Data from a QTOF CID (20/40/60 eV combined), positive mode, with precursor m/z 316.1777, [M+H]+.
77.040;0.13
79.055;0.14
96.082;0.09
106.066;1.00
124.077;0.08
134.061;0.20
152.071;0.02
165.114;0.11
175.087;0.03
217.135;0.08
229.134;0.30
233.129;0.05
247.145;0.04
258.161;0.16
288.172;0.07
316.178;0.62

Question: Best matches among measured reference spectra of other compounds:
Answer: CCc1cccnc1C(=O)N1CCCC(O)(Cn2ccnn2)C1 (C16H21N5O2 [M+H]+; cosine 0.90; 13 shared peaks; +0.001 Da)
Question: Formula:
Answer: C16H21N5O2
Question: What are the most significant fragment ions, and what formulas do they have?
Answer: 229.134 C14H17N2O+, 217.135 C13H17N2O+, 165.114 C8H13N4+, 134.061 C8H8NO+, 106.066 C7H8N+, 96.082 C6H10N+, 79.055 C6H7+, 77.040 C6H5+
Question: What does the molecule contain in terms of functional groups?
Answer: amide; alcohol; pyridine; piperidine
Question: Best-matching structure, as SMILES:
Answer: CCc1ccnc(C(=O)N2CCCC(O)(Cn3ccnn3)C2)c1
